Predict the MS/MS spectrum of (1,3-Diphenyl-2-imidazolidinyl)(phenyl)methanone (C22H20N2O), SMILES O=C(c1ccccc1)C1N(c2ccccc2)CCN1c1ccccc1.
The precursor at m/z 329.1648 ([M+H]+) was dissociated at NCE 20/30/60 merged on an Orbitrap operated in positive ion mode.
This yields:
> 224.107|100 <C15H14NO+>
> 236.107|93 <C16H14NO+>
> 105.033|76 <C7H5O+>
> 120.081|65 <C8H10N+>
> 118.065|35 <C8H8N+>
> 218.097|32 <C16H12N+>
> 193.089|27 <C14H11N+>
> 329.165|25 <C22H21N2O+>
> 208.112|25 <C15H14N+>
> 251.118|22 <C16H15N2O+>
> 223.123|18 <C15H15N2+>
> 91.054|16 <C7H7+>
> 95.049|15
> 311.155|12 <C22H19N2+>
> 106.065|11 <C7H8N+>
> 194.096|10 <C14H12N+>
